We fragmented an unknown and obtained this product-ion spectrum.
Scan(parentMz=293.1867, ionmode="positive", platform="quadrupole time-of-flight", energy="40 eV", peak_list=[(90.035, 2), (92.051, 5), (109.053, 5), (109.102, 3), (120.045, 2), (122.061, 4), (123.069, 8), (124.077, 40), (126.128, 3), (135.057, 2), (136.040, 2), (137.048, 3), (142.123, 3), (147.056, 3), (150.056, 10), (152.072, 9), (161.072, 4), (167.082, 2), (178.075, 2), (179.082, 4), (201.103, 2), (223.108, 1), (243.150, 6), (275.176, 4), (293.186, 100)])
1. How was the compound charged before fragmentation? [M+H]+
2. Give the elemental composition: C16H24N2O3
3. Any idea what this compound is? 1-(2-methoxy-6-methylpyridine-4-carbonyl)-6,6-dimethylazepan-4-ol
4. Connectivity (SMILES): COc1cc(C(=O)N2CCC(O)CC(C)(C)C2)cc(C)n1
